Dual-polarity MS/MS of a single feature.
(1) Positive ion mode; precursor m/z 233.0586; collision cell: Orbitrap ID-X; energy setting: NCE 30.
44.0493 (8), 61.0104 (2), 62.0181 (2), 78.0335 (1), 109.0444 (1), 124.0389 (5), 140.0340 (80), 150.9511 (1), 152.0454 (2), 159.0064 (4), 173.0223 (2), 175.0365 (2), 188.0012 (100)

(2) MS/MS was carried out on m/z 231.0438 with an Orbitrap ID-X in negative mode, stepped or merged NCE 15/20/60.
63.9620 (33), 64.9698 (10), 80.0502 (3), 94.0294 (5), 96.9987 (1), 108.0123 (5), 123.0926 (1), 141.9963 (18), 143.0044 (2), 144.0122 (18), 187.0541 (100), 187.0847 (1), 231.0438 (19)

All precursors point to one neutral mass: 232.0513 from 233.0586 as [M+H]+, 232.0511 from 231.0438 as [M-H]-.
1. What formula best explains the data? C8H12N2O4S
2. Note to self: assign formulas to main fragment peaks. from the [M+H]+ precursor, 188.0012 C6H6NO4S+; 124.0389 C6H6NO2+; 44.0493 C2H6N+
3. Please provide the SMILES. CN(C)S(=O)(=O)c1cc(C(=O)O)n(C)c1
4. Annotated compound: 4-(dimethylsulfamoyl)-1-methyl-1H-pyrrole-2-carboxylic acid
